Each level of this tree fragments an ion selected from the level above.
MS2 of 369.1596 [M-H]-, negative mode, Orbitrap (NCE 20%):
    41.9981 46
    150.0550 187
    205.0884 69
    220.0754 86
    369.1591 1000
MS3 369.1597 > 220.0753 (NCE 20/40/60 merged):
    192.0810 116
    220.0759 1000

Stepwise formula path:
C24H21N2O2- -(C9H11NO)-> C15H10NO-
1. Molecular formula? C24H22N2O2
2. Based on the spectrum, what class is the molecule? Organoheterocyclic compounds / Indoles and derivatives
3. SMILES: COc1ccccc1C(=O)NCC(c1ccccc1)c1c[nH]c2ccccc12
